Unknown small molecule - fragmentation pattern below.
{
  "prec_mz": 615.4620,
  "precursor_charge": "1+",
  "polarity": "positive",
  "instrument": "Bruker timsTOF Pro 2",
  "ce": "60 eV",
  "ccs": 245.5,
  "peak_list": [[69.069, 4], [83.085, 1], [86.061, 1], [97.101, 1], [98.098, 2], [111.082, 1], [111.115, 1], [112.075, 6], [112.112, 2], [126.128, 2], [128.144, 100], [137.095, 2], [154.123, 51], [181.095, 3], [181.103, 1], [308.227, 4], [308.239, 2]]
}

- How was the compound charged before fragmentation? [2M+H]+
- Provide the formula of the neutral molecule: C17H29N3O2
- Which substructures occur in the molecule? urea
- SMILES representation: Cc1noc(C)c1CCCNC(=O)N1CCC(C)CC(C)C1
